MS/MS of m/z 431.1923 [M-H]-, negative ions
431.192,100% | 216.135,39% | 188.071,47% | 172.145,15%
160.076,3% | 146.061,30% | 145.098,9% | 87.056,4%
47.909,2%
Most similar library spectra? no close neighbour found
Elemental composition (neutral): C21H28N4O6
Formula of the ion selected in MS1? C21H27N4O6-
Determine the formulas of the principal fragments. 216.135 C9H18N3O3-, 188.071 C11H10NO2-, 146.061 C9H8NO-
Inferred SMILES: Cc1c(CC(=O)NCCCCC(NC(=O)C(C)N)C(=O)O)c(=O)oc2cc(N)ccc12
Name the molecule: D-Ala-Lys-AMCA
Instrument: Orbitrap ID-X
Collision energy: merged NCE 20/45/60
